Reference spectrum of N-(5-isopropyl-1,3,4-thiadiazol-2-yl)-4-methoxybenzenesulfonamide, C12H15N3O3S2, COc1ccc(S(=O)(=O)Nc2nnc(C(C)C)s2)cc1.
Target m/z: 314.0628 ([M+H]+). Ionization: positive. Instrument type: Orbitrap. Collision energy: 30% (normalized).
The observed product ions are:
171.0111 100
135.0552 25
314.0632 22
123.0439 19
125.0596 8
206.0055 4
143.0511 4
214.0358 4
